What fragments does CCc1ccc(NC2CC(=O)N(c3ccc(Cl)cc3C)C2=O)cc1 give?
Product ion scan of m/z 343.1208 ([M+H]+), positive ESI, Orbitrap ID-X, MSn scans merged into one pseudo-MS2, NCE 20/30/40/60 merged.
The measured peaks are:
106.0650;100 C7H8N+
121.0885;73 C8H11N+
343.1207;23 C19H20ClN2O2+
174.0914;20 C11H12NO+
132.0807;14 C9H10N+
79.0541;13 C6H7+
77.0385;11 C6H5+
95.0490;6
